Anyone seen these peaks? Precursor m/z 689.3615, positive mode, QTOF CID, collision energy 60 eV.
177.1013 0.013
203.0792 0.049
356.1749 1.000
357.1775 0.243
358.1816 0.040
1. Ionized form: [2M+Na]+
2. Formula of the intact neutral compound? C18H24FN3O2
3. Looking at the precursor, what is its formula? C36H48F2N6NaO4+
4. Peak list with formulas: 356.1749 C18H24FN3NaO2+, 203.0792 C9H12N2NaO2+
5. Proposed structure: Cc1ccc(C(C)NC(=O)NCC2CC(=O)N(C3CC3)C2)cc1F
